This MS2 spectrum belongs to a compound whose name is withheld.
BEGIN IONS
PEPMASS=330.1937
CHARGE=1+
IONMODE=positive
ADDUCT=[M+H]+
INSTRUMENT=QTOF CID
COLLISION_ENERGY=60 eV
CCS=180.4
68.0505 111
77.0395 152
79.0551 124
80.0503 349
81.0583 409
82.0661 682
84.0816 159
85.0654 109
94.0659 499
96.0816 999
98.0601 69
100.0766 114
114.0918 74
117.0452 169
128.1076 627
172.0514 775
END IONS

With [M+H]+ as the ion type, we get M = 330.1937 - 1.0073 = 329.1864.
25 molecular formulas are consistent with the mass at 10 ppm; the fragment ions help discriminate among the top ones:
C14H24FN5O3 +0.3 ppm, 97%
C15H28N3O3P -1.2 ppm, 97%
C17H23N5O2 +3.8 ppm, 100%
C12H24ClN9 +6.4 ppm, 95%
We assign C17H23N5O2, which fits the MS/MS peaks best (+3.8 ppm; RDBE = 9).
Peak-by-peak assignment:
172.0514 C9H6N3O+, loss of C8H18N2O
128.1076 C7H14NO+, loss of C10H10N4O
96.0816 C6H10N+, loss of C11H14N4O2
94.0659 C6H8N+, loss of C11H16N4O2
82.0661 C5H8N+, loss of C12H16N4O2
81.0583 C5H7N+, loss of C12H17N4O2
80.0503 C5H6N+, loss of C12H18N4O2
Observed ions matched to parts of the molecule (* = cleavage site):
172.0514 *C(=O)c1ncn(-c2ccccc2)n1
128.1076 *CC1CC(OC)CN1C
96.0816 *CC1CC(*)CN1C
94.0659 *CC1CC(*)CN1C
Note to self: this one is COC1CC(CN(C)C(=O)c2ncn(-c3ccccc3)n2)N(C)C1, C17H23N5O2.
Without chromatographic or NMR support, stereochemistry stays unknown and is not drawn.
